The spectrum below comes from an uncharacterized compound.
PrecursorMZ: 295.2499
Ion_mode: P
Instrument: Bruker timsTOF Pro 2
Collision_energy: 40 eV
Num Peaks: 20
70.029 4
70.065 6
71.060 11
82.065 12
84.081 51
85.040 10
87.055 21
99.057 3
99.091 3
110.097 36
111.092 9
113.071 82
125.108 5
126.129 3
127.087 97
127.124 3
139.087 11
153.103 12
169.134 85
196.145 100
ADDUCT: [M+H]+
PRECURSOR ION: C16H31N4O+
FRAGMENTS: 196.145 C10H18N3O+, 169.134 C9H17N2O+, 127.087 C6H11N2O+, 113.071 C5H9N2O+, 110.097 C7H12N+, 87.055 C3H7N2O+, 84.081 C5H10N+, 82.065 C5H8N+
FORMULA: C16H30N4O
SMILES: CC(C)N(CCNC(=O)N1CCN(C2CC2)CC1)C1CC1
